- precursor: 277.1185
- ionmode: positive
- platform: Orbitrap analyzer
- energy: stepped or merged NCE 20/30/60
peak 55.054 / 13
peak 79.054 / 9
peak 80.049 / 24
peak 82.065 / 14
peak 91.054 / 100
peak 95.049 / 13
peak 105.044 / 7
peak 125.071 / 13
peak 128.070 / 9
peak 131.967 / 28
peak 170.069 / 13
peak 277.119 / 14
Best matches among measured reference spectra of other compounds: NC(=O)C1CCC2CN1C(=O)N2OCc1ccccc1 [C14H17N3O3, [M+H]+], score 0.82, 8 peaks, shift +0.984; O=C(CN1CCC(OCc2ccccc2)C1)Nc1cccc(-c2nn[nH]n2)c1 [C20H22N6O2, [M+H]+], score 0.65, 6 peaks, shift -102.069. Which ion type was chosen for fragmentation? [M+H]+. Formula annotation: C14H16N2O4. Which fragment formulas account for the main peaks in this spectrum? 91.054 C7H7+; 82.065 C5H8N+; 80.049 C5H6N+. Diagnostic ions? 91.054 = benzyl/tropylium. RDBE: 8. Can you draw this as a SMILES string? c1ccccc1CON1C(=O)N2CC1CCC2C(=O)O.
